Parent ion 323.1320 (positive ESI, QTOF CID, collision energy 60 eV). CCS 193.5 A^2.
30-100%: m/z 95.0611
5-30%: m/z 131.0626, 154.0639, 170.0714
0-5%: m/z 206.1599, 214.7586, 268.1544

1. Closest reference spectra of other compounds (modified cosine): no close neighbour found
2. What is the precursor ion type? [M+H]+
3. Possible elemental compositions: C15H16F2N4O2 (+1.8 ppm), C20H19ClN2 (+3.3 ppm), C18H23FS2 (+6.8 ppm), C10H22F3N2O4P (-6.8 ppm); 50 CHNOPSFCl formulas within 10 ppm
4. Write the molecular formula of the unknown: C15H16F2N4O2
5. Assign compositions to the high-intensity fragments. 170.0714 C10H8N3+
6. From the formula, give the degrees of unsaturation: 9
7. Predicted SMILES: CCC(=O)Nc1cccc(C(=O)Nc2c(C(F)F)n[nH]c2C)c1
